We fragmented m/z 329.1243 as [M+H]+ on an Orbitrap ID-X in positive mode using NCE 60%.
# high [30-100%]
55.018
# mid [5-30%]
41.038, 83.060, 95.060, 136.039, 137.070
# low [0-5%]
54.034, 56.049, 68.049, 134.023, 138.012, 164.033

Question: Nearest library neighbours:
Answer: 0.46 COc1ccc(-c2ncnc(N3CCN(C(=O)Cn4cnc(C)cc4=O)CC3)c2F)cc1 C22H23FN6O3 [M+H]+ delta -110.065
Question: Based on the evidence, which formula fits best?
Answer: C16H16N4O4
Question: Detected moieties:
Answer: urea; benzene ring
Question: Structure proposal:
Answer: O=C(Nc1ccc2c(c1)OCO2)N1CC(c2nc(C3CC3)no2)C1
